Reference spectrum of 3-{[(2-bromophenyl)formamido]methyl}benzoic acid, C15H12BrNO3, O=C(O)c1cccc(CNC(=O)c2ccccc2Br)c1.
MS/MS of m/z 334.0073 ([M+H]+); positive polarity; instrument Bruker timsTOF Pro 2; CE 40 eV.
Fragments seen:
#mz;I(rel);label
77.039;4;C6H5+
79.056;5;C6H7+
89.040;2;C7H5+
107.050;7;C7H7O+
135.045;100;C8H7O2+
154.949;6;C6H4Br+
168.967;2;
182.945;66;C7H4BrO+
209.083;2;C14H11NO+
211.972;8;C8H7BrNO+
315.997;8;C15H11BrNO2+
CCS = 168.6
